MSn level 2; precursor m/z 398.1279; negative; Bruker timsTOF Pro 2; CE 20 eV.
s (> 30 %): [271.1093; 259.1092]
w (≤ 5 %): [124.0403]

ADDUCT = [M-H]-
CANDIDATE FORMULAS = C21H22ClN3O3 (+0.5 ppm), C15H25F3N3O2PS (-1.4 ppm), C20H19F2N5S (+5.6 ppm), C9H19F6N9S (-9.2 ppm); 136 CHNOPSFCl formulas within 10 ppm
FORMULA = C21H22ClN3O3
GROUPS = amide; lactam; benzene ring; aryl chloride
SMILES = Cc1cccc(C)c1NC(=O)CNC(=O)C1CC(=O)N(c2ccc(Cl)cc2)C1
